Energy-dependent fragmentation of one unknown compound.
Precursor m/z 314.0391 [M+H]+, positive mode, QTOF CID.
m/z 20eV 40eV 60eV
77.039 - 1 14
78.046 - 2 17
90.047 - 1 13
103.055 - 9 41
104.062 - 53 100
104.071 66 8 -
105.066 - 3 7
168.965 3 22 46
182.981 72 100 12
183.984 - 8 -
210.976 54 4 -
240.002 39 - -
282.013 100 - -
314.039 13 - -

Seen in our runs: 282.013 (C12H13BrNO2+) tops the low-energy scan, 104.062 (C8H8+) tops the high-energy scan.
{"fragments": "282.013 C12H13BrNO2+; 240.002 C10H11BrNO+; 210.976 C9H8BrO+; 182.981 C8H8Br+; 168.965 C7H6Br+; 104.071 C4H10NO2+; 104.062 C8H8+; 103.055 C8H7+", "formula": "C13H16BrNO3", "smiles": "COC(=O)CCNC(=O)CCc1ccccc1Br"}
